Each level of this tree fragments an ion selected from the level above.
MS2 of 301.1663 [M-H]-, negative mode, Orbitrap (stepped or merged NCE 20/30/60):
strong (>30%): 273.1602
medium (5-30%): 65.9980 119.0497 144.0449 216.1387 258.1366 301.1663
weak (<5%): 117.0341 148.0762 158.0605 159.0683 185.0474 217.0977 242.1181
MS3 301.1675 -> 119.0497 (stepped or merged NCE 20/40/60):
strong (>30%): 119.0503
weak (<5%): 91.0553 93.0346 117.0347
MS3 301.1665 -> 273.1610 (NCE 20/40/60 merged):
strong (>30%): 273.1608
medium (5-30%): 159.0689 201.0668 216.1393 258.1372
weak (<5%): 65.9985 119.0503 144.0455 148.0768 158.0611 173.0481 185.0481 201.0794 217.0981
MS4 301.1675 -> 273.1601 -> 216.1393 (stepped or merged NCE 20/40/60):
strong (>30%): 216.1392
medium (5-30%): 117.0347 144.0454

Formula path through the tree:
C16H21N4O2- -(C8H14N4O)-> C8H7O-
C16H21N4O2- -(N2)-> C16H21N2O2- -(C2H3NO)-> C14H18NO-
Formula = C16H22N4O2
Smiles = CC(c1cccc(O)c1)N(C)C(=O)c1cn(C(C)(C)C)nn1
